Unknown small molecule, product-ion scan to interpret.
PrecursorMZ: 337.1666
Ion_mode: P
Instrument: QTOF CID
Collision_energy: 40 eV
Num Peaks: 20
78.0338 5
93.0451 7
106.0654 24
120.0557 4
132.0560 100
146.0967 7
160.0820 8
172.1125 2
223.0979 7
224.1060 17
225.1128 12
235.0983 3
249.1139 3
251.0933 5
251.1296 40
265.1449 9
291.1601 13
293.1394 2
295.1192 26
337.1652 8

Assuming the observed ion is [M+H]+, M is 337.1666 - 1.0073 = 336.1593 Da.
Got 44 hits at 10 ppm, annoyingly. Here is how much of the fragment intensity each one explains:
C19H20N4O2 +2.1 ppm, 97%
C17H25N2O3P -2.8 ppm, 86%
C18H25ClN2O2 -3.4 ppm, 83%
C12H17FN10O +6.7 ppm, 96%
C14H18F2N8 -8.7 ppm, 85%
Second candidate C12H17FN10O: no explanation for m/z 291.1601. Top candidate C19H20N4O2: C18H19N4+.
Best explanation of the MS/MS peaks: C19H20N4O2 (+2.1 ppm, RDBE 12).
Main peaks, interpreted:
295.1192 C16H15N4O2+, loss of C3H6
291.1601 C18H19N4+, loss of CH2O2
265.1449 C16H17N4+, loss of C3H4O2
251.1296 C15H15N4+, loss of C4H6O2
225.1128 C13H13N4+, loss of C6H8O2
132.0560 C7H6N3+, loss of C12H15NO2
106.0654 C7H8N+, loss of C12H13N3O2
Solution: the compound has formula C19H20N4O2 and SMILES C=CCOC(C)C(=O)Nc1ccc(Cc2nnc3ccccn23)cc1.
